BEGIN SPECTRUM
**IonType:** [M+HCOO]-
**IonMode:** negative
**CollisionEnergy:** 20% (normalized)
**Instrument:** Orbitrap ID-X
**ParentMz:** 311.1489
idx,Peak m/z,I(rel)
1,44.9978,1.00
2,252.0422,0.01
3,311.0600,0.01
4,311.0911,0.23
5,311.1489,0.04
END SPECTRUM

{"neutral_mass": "266.1518", "candidate_formulas": "C16H23FS (+0.9 ppm), C8H19FN6O3 (+1.6 ppm), C13H24F2OS (-3.4 ppm), C15H22O4 (-4.2 ppm); 6 CHNOPSFCl formulas within 5 ppm", "formula": "C15H22O4", "precursor_ion": "C16H23O6-", "fragments": "44.9978 CHO2-", "np_class": "Terpenoids / Sesquiterpenoids", "smiles": "CC1=C2C3OC(=O)C(C)C3(O)CCC2(C)CCC1O", "name": "(3R,3aR,5aR,8R,9bS)-3a,8-dihydroxy-3,5a,9-trimethyl-3a,4,5,5a,6,7,8,9b-octahydronaphtho[1,2-b]furan-2(3H)-one"}
